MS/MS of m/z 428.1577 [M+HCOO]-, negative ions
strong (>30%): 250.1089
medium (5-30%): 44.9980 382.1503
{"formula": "C19H21N5O4", "fragments": "382.1503 C19H20N5O4-", "class": "Nucleosides, nucleotides, and analogues / Purine nucleosides", "smiles": "OCC1OC(n2cnc3c(NC4CCc5ccccc54)ncnc32)C(O)C1O", "instrument": "Orbitrap ID-X", "collision_energy": "NCE 20%"}
